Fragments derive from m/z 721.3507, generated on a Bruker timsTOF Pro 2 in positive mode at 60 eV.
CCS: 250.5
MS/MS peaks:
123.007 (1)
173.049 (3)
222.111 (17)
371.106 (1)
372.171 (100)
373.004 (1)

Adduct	[2M+Na]+
Formula	C18H24FN3O3
Precursor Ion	C36H48F2N6NaO6+
Fragments	173.049 C8H7FN2Na+
Smiles	CCC(O)(CC)CNC(=O)CCc1nc(-c2ccc(F)c(C)c2)no1
